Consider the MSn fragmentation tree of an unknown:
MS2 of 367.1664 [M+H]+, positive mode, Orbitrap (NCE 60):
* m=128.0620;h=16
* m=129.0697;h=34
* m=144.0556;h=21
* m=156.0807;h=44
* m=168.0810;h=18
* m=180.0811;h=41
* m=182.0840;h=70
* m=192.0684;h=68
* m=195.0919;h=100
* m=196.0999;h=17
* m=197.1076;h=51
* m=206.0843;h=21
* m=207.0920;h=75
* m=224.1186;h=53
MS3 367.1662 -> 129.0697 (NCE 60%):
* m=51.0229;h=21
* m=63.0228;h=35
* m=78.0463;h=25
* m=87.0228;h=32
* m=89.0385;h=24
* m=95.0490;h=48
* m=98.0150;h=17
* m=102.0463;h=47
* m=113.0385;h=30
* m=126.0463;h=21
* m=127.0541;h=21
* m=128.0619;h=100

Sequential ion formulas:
C22H19N6+ -(C12H10N6)-> C10H9+
formula: C22H18N6
name: Rilpivirine
smiles: c1cc(Nc2nccc(Nc3c(C)cc(C=CC#N)cc3C)n2)ccc1C#N
